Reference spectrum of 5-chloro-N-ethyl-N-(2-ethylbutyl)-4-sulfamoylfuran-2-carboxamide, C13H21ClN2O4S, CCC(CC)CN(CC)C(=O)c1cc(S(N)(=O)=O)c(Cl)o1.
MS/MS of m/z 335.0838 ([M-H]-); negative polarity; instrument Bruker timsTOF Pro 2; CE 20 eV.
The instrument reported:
335.0839:250[C13H20ClN2O4S-] 299.1072:305[C13H19N2O4S-] 256.1009:23[C12H18NO3S-] 235.1448:199 220.1349:999[C13H18NO2-] 219.1503:357 196.1343:52 180.1394:105 169.9549:22[C5NO4S-] 77.9661:44[NO2S-]
CCS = 182.9
